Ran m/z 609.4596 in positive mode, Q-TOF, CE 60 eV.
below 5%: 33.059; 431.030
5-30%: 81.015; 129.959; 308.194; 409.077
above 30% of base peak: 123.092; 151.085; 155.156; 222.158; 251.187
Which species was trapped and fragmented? [2M+H]+. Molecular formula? C17H28N4O. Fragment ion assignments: 251.187 C13H23N4O+; 222.158 C12H20N3O+; 151.085 C8H11N2O+; 123.092 C7H11N2+. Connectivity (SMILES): Cc1n[nH]c(C)c1C(C)C(=O)N1CCC(NC2CCC2)CC1. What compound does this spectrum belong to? 1-[4-(cyclobutylamino)piperidin-1-yl]-2-(3,5-dimethyl-1H-pyrazol-4-yl)propan-1-one.
